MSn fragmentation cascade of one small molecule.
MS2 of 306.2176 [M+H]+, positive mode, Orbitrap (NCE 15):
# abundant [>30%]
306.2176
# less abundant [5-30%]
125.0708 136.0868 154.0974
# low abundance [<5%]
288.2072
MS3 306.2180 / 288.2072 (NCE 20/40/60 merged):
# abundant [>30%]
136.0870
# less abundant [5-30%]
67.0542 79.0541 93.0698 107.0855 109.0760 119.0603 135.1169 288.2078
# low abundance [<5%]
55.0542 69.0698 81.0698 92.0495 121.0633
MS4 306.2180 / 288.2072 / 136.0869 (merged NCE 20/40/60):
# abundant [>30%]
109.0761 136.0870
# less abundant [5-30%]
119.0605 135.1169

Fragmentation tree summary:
C17H28N3O2+, minus H2O gives C17H26N3O+, minus C10H16O gives C7H10N3+
Deduce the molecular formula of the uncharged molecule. C17H27N3O2
Structure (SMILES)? Cn1nccc1C1(O)CN(C(=O)CCCC2CCCCC2)C1
